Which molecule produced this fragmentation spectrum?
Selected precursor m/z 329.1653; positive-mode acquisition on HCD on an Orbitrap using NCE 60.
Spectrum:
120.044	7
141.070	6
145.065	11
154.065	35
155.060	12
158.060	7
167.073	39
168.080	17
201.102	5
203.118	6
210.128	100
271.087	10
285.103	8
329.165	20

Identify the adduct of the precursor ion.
[M+H]+
Chemical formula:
C22H20N2O
Library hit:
2-butyl-3-naphthalen-2-ylquinazolin-4-one
Structure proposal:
CCCCc1nc2ccccc2c(=O)n1-c1ccc2ccccc2c1
